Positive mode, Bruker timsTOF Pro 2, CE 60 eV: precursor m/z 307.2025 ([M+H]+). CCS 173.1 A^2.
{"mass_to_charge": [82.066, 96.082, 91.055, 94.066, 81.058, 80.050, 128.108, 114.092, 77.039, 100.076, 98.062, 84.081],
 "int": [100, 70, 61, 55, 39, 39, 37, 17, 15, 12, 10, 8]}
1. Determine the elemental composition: C17H26N2O3
2. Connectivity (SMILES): COC1CC(CN(C)C(=O)COc2cccc(C)c2)N(C)C1
3. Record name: N-{[(2S,4S)-4-methoxy-1-methylpyrrolidin-2-yl]methyl}-N-methyl-2-(3-methylphenoxy)acetamide
